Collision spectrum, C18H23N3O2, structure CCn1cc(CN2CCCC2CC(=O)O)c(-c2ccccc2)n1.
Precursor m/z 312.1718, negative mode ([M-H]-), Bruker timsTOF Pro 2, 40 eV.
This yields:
114.047 24
142.052 2 C9H6N2-
143.061 8 C9H7N2-
156.069 13 C10H8N2-
171.093 100 C11H11N2-
240.150 5 C15H18N3-
CCS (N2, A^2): 181.2
